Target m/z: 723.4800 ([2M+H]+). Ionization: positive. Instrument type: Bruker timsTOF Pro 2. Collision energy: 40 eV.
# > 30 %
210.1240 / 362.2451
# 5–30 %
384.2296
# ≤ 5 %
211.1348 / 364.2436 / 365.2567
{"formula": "C20H31N3O3", "fragments": "362.2451 C20H32N3O3+; 210.1240 C10H16N3O2+", "smiles": "CC1C(NC(=O)c2ccon2)CCCN1C(=O)CCCC1CCCCC1", "name": "N-[1-(4-cyclohexylbutanoyl)-2-methylpiperidin-3-yl]-1,2-oxazole-3-carboxamide"}
